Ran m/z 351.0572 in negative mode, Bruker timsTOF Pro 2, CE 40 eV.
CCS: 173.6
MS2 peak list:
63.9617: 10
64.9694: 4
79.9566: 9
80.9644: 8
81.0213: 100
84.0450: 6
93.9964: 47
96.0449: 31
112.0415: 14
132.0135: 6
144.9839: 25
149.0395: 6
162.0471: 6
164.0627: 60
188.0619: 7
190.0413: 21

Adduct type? [M-H]-
Formula: C14H13FN4O4S
Structure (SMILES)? CNS(=O)(=O)c1ccc(C(=O)Nc2nc3cc(F)ccc3n2C)o1
